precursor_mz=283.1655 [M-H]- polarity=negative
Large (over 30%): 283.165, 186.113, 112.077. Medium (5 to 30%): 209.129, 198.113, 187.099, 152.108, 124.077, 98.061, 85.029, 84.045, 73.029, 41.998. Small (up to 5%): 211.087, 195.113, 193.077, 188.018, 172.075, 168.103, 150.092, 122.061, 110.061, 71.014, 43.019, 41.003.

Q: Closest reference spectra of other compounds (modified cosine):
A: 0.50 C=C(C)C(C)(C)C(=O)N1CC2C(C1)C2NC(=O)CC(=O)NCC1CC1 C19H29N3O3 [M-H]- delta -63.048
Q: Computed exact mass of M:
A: 284.1736
Q: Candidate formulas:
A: C9H25ClN6O2 (+0.1 ppm), C8H25N6O3P (+0.7 ppm), C12H26F2N2OS (-2.2 ppm), C14H24N2O4 (-2.9 ppm), C13H27F2O2P (+3.9 ppm); 7 CHNOPSFCl formulas within 5 ppm
Q: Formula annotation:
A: C14H24N2O4
Q: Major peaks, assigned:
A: 186.113 C9H16NO3-, 112.077 C6H10NO-, 73.029 C3H5O2-
Q: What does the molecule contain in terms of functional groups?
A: amide, alcohol, piperidine
Q: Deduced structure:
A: N1(C(=O)C2CC2)CCCC(C(=O)NCC(C)(O)CO)C1
Q: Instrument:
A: Orbitrap ID-X, MSn scans merged into one pseudo-MS2
Q: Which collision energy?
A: stepped or merged NCE 20/30/40/60
